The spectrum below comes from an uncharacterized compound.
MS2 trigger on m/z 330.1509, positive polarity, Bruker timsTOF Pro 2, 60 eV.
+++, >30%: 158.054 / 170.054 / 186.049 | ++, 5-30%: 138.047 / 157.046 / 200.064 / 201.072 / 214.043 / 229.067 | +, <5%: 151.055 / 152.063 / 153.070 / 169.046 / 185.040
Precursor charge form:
[M+H]+
State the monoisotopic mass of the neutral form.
329.1427
Which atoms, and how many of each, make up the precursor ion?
C19H21FNO3+
Which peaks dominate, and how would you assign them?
186.049 C12H7FO+, 170.054 C12H7F+, 158.054 C11H7F+
Formula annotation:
C19H20FNO3
Functional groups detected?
amide; alcohol; methoxy; benzene ring; piperidine; aryl fluoride
Assigned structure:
COc1ccc(-c2ccc(C(=O)N3CCCC(O)C3)c(F)c2)cc1
